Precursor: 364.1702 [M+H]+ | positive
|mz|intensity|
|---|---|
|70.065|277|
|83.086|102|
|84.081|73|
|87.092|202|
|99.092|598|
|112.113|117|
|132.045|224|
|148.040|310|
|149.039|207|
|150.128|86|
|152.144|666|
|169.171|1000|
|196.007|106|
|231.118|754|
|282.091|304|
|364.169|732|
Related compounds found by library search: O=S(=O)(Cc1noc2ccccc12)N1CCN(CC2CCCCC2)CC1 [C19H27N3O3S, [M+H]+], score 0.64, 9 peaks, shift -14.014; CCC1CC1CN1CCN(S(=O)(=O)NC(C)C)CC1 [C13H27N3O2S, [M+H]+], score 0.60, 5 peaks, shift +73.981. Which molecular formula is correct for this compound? C18H25N3O3S. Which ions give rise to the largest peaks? 282.091 C12H16N3O3S+, 169.171 C10H21N2+, 152.144 C10H18N+, 99.092 C5H11N2+, 70.065 C4H8N+. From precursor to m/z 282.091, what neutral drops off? C6H10. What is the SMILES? O=S(=O)(Cc1noc2ccccc12)NC1CCN(CC2CCCC2)C1. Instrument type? Bruker timsTOF Pro 2. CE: 40 eV. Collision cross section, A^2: 182.5.
